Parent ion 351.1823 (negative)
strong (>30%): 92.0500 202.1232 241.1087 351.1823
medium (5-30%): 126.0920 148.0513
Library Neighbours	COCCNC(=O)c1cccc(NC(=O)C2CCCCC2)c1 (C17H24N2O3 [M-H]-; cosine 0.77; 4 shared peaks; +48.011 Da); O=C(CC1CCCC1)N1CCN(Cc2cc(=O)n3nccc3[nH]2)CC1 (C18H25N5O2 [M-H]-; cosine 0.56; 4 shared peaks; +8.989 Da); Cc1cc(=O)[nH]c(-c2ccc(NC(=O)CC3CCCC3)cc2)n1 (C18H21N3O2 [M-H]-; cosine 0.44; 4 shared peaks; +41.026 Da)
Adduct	[M-H]-
Formula	C20H24N4O2
Fragments	241.1087 C13H13N4O-; 202.1232 C13H16NO-; 148.0513 C7H6N3O-; 126.0920 C7H12NO-; 92.0500 C6H6N-
Smiles	O=C(Nc1cc2n(n1)CCC2)c1cccc(NC(=O)C2CCCCC2)c1
Instrument	Orbitrap ID-X
Collision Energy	NCE 45%
